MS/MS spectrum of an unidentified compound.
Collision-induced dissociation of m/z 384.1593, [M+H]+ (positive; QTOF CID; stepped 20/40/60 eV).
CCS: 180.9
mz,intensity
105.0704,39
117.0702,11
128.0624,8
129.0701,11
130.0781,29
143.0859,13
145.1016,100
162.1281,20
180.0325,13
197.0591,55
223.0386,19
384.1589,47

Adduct [M+H]+ -> M = 384.1593 - 1.0073 = 383.1520 Da
Mass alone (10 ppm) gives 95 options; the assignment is C20H22ClN5O, error +1.9 ppm, RDBE 12.
Explained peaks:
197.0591 C8H10ClN4+, loss of C12H13NO
162.1281 C11H16N+, loss of C9H7ClN4O
145.1016 C11H13+, loss of C9H10ClN5O
130.0781 C10H10+, loss of C10H13ClN5O
105.0704 C8H9+, loss of C12H14ClN5O
Spectrum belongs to N-(2-{3-chloropyrazolo[1,5-a]pyrimidin-6-yl}ethyl)-3-[(4-methylphenyl)methyl]azetidine-1-carboxamide (C20H22ClN5O); structure given as Cc1ccc(CC2CN(C(=O)NCCc3cnc4c(Cl)cnn4c3)C2)cc1.
